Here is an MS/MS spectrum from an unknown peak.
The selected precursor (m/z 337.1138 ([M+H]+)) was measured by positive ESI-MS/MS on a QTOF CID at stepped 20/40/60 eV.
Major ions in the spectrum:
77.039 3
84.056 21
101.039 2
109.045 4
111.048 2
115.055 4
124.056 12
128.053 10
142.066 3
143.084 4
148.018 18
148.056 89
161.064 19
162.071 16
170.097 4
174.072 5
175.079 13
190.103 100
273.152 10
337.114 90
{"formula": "C15H17FN4O2S", "smiles": "Cn1cc(S(=O)(=O)N2CC3(CCCC3)c3cccc(F)c32)nn1"}
